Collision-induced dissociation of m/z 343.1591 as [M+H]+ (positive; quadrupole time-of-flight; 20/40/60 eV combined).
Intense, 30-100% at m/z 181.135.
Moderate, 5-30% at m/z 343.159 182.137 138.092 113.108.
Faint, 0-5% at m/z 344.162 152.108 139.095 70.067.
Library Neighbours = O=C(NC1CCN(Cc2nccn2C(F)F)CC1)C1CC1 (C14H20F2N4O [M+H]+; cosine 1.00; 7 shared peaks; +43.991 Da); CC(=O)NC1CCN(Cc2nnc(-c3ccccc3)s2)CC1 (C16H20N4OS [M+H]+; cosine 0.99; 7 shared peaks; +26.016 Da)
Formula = C18H22N4OS
Fragments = 181.135 C10H17N2O+; 138.092 C8H12NO+; 113.108 C6H13N2+; 70.067 C4H8N+
Rdbe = 10
Smiles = O=C(NC1CCN(Cc2nnc(-c3ccccc3)s2)CC1)C1CC1
